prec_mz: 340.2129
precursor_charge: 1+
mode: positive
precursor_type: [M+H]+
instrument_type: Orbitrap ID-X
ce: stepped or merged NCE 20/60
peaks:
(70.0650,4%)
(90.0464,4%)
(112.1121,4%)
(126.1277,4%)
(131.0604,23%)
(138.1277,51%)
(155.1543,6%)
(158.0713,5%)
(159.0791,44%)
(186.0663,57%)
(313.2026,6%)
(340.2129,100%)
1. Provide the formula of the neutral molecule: C19H25N5O
2. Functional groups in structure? amide, secondary amine, benzene ring, piperidine
3. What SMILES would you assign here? O=C(Cc1ccc(-n2cnnc2)cc1)N1CCC2(CCNCC2)CC1
